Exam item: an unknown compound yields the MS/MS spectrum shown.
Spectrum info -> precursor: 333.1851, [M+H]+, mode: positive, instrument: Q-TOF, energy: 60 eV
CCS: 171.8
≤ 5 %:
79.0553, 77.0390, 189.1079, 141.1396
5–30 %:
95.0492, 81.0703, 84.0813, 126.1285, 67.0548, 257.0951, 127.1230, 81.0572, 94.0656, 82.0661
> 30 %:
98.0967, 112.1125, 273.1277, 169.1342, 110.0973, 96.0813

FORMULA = C15H28N2O4S
SMILES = COC(=O)C1(CS(=O)(=O)N2CCC(CCN(C)C)C2)CCC1
